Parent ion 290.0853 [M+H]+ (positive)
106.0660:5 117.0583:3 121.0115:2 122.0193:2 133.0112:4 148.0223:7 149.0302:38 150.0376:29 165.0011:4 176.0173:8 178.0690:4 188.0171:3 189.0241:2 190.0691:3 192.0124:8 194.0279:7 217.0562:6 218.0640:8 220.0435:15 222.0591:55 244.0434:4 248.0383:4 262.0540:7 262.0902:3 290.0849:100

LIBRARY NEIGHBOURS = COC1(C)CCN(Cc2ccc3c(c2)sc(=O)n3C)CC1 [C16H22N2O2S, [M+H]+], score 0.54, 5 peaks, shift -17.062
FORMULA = C15H15NO3S
PRECURSOR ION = C15H16NO3S+
RDBE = 9
SMILES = CCOC(=O)c1cc2cc(NC(=O)C3CC3)ccc2s1
INSTRUMENT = Bruker timsTOF Pro 2
COLLISION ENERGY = 20/40/60 eV combined
CCS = 173.6
